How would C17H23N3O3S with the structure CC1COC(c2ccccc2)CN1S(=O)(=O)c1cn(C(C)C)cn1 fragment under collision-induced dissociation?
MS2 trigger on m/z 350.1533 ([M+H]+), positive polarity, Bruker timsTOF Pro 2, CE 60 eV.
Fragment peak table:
m/z | RelativeIntensity | Annotation
77.0386 | 8 | C6H5+
87.0010 | 10 | C2H3N2S+
91.0543 | 44 | C7H7+
103.0547 | 18 | C8H7+
104.0587 | 25 | 
105.0698 | 9 | C8H9+
109.0764 | 9 | C6H9N2+
114.9964 | 8 | C3H3N2OS+
117.0576 | 18 | C8H7N+
117.0704 | 5 | C9H9+
118.0655 | 38 | C8H8N+
120.0805 | 5 | C8H10N+
127.0546 | 10 | C10H7+
128.0624 | 30 | C10H8+
129.0704 | 100 | C10H9+
130.0684 | 28 | 
130.9915 | 21 | C3H3N2O2S+
131.0732 | 27 | C9H9N+
144.0812 | 20 | C10H10N+
146.0970 | 100 | C10H12N+
CCS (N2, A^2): 174.9
